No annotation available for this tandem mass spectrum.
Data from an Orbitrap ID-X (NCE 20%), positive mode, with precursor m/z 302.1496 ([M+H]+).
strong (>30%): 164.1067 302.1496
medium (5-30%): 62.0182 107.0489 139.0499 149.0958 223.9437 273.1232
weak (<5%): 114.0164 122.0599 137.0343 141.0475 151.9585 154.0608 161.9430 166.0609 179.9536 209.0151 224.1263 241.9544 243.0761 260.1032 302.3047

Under [M+H]+, neutral M equals 302.1496 - 1.0073 = 301.1423 Da.
Got 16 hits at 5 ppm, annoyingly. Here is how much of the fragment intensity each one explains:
C16H19N3O3 -1.1 ppm, 70%
C10H20N7O2P +2.4 ppm, 66%
C9H16FN9O2 +4.1 ppm, 66%
C13H20FN3O4 -4.9 ppm, 66%
The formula C16H19N3O3 best accounts for the observed fragments, at -1.1 ppm and RDBE 9.
Fragment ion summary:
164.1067 C10H14NO+, loss of C6H6N2O2
154.0608 C6H8N3O2+, loss of C10H12O
149.0958 C10H13O+, loss of C6H7N3O2
139.0499 C6H7N2O2+, loss of C10H13NO
107.0489 C7H7O+, loss of C9H13N3O2; hydroxybenzyl
Proposed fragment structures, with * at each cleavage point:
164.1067 *NCc1ccc(OCCC)cc1
154.0608 *NC(=O)c1cnc(OC)nc1
149.0958 *Cc1ccc(OCCC)cc1
139.0499 *C(=O)c1cnc(OC)nc1
Identification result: 2-METHOXY-N-[(4-PROPOXYPHENYL)METHYL]PYRIMIDINE-5-CARBOXAMIDE (C16H19N3O3) with SMILES CCCOc1ccc(CNC(=O)c2cnc(OC)nc2)cc1.
